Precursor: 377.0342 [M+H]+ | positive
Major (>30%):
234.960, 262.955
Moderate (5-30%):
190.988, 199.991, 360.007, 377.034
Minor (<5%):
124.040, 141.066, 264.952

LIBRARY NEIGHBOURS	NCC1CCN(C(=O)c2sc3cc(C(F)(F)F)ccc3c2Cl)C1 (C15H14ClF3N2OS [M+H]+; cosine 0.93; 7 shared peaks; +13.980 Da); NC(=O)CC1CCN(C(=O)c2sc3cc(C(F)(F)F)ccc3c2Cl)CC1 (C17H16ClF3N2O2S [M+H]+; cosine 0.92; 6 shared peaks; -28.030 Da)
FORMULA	C15H12ClF3N2O2S
SMILES	c12ccc(C(F)(F)F)cc1sc(C(=O)N1CCC(C(N)=O)C1)c2Cl
INSTRUMENT	Bruker timsTOF Pro 2
COLLISION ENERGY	20/40/60 eV combined
CCS	177.3
